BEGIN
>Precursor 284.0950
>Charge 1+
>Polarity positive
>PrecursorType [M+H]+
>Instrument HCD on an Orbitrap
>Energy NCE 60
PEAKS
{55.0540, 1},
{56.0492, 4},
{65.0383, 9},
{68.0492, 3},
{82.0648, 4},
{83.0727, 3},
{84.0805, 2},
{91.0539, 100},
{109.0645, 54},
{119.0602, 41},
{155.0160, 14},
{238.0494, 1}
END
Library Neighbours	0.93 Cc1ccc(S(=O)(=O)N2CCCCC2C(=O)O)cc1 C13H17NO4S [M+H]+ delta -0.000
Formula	C13H17NO4S
Fragments	155.0160 C7H7O2S+; 91.0539 C7H7+; 65.0383 C5H5+
Smiles	Cc1ccc(S(=O)(=O)N2CCCC(C(=O)O)C2)cc1
